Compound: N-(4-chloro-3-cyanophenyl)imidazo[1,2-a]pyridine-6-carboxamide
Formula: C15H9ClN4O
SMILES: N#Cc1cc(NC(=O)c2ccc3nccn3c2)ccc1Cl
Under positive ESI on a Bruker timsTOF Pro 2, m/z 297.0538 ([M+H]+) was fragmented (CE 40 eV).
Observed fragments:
1) ion 78.034: 6
2) ion 107.061: 2
3) ion 117.045: 89
4) ion 118.053: 100
5) ion 135.056: 4
6) ion 144.056: 3
7) ion 145.040: 4
8) ion 279.044: 5
9) ion 297.054: 48
